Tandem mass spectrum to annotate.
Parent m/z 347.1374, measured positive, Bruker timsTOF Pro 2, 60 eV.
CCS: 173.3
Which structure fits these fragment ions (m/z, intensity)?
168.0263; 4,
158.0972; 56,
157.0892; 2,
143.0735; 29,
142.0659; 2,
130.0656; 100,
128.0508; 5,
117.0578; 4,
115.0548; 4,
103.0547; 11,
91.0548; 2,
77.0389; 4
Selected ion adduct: [M+H]+
Elemental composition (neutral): C19H17F3N2O
What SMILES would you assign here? CCn1cc(CC(=O)Nc2ccccc2C(F)(F)F)c2ccccc21
What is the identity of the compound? 2-(1-ethyl-1H-indol-3-yl)-N-[2-(trifluoromethyl)phenyl]acetamide
